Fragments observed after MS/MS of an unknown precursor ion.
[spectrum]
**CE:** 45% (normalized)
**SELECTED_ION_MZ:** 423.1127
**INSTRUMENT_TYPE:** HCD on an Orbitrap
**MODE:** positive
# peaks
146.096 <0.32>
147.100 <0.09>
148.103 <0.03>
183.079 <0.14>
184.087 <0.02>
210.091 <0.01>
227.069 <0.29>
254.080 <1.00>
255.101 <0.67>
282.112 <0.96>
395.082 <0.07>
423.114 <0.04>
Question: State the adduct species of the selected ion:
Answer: [M+H]+
Question: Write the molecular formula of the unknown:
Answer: C21H18N4O4S
Question: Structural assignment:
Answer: CCOC(=O)c1cnc2ccc(-c3cncc(NS(=O)(=O)c4ccccc4)c3)cn12
